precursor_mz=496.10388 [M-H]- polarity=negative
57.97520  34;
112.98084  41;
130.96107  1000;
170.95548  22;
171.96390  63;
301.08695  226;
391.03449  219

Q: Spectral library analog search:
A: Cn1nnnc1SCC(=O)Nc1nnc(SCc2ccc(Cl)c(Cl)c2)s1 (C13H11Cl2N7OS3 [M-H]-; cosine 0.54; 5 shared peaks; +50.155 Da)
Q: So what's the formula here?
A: C22H23N7OS3
Q: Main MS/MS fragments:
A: 391.03449 C14H13N7OS3-, 171.96390 C4H2N3OS2-, 130.96107 C2HN3S2-, 112.98084 C3HN2OS-, 57.97520 CNS-
Q: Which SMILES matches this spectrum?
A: CCn1c(SCC(=O)Nc2nnc(SCc3cccc(C)c3)s2)nnc1-c1ccc(N)cc1
Q: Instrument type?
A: Orbitrap ID-X
Q: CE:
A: 30% (normalized)
